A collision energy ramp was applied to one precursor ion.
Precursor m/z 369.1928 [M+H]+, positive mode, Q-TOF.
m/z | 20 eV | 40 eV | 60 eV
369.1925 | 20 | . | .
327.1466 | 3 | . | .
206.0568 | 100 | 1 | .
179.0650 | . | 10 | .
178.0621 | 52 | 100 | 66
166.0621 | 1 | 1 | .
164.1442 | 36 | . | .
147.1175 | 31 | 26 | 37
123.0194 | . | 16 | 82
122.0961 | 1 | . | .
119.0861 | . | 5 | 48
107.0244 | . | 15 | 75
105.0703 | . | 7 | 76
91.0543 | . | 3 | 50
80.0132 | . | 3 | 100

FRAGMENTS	206.0568 C9H8N3O3+; 178.0621 C8H8N3O2+; 164.1442 C11H18N+; 147.1175 C11H15+; 119.0861 C9H11+; 107.0244 C5H3N2O+; 105.0703 C8H9+; 91.0543 C7H7+
FORMULA	C20H24N4O3
SMILES	CCn1cc(C#N)c(=O)n(CC(=O)NCCc2ccc(C(C)C)cc2)c1=O
